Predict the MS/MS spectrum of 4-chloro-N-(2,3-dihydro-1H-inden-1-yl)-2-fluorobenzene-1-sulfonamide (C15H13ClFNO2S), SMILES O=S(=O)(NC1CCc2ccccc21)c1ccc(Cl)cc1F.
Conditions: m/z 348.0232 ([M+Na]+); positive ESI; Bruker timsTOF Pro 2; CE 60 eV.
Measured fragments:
Short (0-5%): 222.081 / 115.054. Medium (5-30%): 133.044 / 116.058 / 115.052 / 109.044 / 91.055. Tall (30-100%): 117.070.
